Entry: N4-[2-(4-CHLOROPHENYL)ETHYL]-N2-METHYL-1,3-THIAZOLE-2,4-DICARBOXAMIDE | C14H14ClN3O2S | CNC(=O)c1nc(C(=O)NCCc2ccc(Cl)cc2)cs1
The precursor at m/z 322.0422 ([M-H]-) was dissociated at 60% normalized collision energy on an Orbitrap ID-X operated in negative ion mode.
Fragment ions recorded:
s (30-100%): m/z 50.003 [C3N-]	83.991
m (5-30%): m/z 65.998	81.975 [C3NS-]	106.016	126.996
w (0-5%): m/z 57.975
